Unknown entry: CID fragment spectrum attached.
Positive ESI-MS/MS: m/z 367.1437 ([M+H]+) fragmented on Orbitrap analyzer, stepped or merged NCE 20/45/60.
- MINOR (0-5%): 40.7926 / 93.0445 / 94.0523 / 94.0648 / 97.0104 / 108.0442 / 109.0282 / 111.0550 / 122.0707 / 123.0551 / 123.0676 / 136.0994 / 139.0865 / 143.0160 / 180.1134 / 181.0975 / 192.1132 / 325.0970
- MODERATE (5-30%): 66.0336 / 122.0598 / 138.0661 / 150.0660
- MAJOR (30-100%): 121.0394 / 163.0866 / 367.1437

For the [M+H]+ case the neutral comes to 367.1437 - 1.0073 = 366.1364 Da.
At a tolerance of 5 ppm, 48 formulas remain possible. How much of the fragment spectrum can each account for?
C14H16F2N8O2 0.0 ppm, 99%
C16H22N4O4S +0.7 ppm, 99%
C15H20FN6O2P -1.4 ppm, 99%
Coverage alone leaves C16H22N4O4S and C14H16F2N8O2 tied. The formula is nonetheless C16H22N4O4S (+0.7 ppm, RDBE 8).
Explaining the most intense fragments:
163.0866 C9H11N2O+, loss of C7H12N2O3S
150.0660 C7H8N3O+, loss of C9H15NO3S
136.0994 C8H12N2+, loss of C8H11N2O4S
122.0598 C7H8NO+, loss of C9H15N3O3S
121.0394 C6H5N2O+, loss of C10H18N2O3S
111.0550 C5H7N2O+, loss of C11H16N2O3S
108.0442 C6H6NO+, loss of C10H17N3O3S
94.0523 C5H6N2+, loss of C11H17N2O4S
66.0336 C4H4N+, loss of C12H19N3O4S
Best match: CC(C)Nc1ccc(C(=O)N2CC3(C2)C(C(N)=O)CCS3(=O)=O)cn1 [C16H22N4O4S]
